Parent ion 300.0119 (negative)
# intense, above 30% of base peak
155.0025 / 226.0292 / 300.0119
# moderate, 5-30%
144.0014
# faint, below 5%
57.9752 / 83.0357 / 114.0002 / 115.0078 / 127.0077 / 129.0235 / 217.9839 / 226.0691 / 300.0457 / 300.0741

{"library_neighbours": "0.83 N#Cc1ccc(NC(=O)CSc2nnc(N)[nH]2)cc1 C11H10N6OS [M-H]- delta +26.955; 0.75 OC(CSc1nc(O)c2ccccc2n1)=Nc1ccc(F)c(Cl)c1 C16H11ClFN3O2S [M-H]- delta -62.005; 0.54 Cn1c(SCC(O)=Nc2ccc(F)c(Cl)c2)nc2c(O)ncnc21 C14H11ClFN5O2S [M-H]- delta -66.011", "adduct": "[M-H]-", "candidate_formulas": "C10H3N7O5 (-1.3 ppm), C10H9ClFN5OS (-2.9 ppm), C8H12ClNO9 (-2.9 ppm), C9H7N3O9 (+3.1 ppm), C5H11F4N3O3S2 (+4.6 ppm); 29 CHNOPSFCl formulas within 5 ppm", "formula": "C10H9ClFN5OS", "class": "Anilides", "smiles": "Nc1nc(SCC(=O)Nc2ccc(F)c(Cl)c2)n[nH]1", "instrument": "Orbitrap ID-X", "collision_energy": "NCE 20%"}
